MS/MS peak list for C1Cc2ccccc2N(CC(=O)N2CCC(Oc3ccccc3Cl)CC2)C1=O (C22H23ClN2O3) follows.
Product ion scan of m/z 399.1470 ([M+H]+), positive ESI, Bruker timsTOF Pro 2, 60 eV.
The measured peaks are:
105.071 | 2.1; 115.055 | 4.4; 117.058 | 11.3; 130.066 | 2.6; 132.082 | 100.0; 160.076 | 11.2
